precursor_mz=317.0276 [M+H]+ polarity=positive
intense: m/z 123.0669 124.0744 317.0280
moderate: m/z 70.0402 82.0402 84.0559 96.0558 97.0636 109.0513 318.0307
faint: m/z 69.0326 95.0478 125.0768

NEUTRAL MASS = 316.0197
FORMULA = C11H10ClFN4O2S
FRAGMENTS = 123.0669 C5H7N4+; 109.0513 C4H5N4+; 96.0558 C4H6N3+
GROUPS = sulfonamide; benzene ring; aryl fluoride; aryl chloride
SMILES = O=S(=O)(c1cc(F)ccc1Cl)N1CCCn2ncnc21
INSTRUMENT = Bruker timsTOF Pro 2
COLLISION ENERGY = stepped 20/40/60 eV
CCS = 157.4
